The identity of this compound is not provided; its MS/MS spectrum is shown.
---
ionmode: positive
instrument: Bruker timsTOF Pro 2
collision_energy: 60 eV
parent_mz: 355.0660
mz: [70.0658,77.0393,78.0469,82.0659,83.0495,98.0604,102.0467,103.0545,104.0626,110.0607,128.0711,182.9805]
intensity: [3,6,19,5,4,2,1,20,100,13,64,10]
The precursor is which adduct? [M+H]+
What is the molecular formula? C15H19BrN2O3
Structure, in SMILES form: CC(NC(=O)CN1CCC(C(=O)O)C1)c1ccc(Br)cc1
